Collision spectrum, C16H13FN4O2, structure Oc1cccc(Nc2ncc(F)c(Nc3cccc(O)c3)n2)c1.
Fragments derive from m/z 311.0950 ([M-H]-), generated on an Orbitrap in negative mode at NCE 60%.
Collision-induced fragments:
Tall | 133.040
Medium | 65.014 / 92.014
Short | 65.998 / 85.020 / 91.018 [C6H3O-] / 108.045 [C6H6NO-] / 110.016 [C4HFN3-] / 172.051 / 199.062 [C10H7N4O-]
